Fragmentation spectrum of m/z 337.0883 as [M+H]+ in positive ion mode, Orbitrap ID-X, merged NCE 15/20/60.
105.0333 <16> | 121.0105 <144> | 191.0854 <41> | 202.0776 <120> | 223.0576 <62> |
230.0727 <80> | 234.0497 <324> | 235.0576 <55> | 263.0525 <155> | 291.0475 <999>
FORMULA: C20H16O3S
FRAGMENTS: 291.0475 C18H11O2S+, 263.0525 C17H11OS+, 235.0576 C16H11S+, 234.0497 C16H10S+
SMILES: CCOC(=O)c1c(-c2ccccc2)cc(-c2ccccc2)sc1=O
